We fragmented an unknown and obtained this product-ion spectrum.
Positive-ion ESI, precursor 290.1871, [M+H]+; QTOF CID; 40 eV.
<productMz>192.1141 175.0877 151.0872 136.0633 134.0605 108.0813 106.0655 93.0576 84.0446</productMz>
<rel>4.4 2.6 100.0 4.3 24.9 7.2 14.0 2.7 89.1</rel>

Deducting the [M+H]+ adduct from the precursor gives 290.1871 - 1.0073 = 289.1798 Da.
Mass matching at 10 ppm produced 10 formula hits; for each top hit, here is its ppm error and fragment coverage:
C13H24FN3O3 -1.2 ppm, 40%
C16H23N3O2 +2.8 ppm, 100%
C11H24ClN7 +5.7 ppm, 47%
C9H20FN9O +8.1 ppm, 90%
Most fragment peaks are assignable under C16H23N3O2, so it is kept (+2.8 ppm, RDBE 7).
Interpreting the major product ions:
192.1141 C10H14N3O+, loss of C6H10O
151.0872 C8H11N2O+, loss of C8H13NO
136.0633 C7H8N2O+, loss of C9H16NO
134.0605 C8H8NO+, loss of C8H16N2O
108.0813 C7H10N+, loss of C9H14N2O2
106.0655 C7H8N+, loss of C9H16N2O2
84.0446 C4H6NO+, loss of C12H18N2O
Possible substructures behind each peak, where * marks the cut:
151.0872 *NC(=O)c1cncc(CC)c1
136.0633 *Cc1cncc(C(=O)N*)c1
134.0605 *C(=O)c1cncc(CC)c1
108.0813 *c1cncc(CC)c1
Hence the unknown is CCc1cncc(C(=O)NC2CC(=O)N(C(C)(C)C)C2)c1, corresponding to C16H23N3O2.
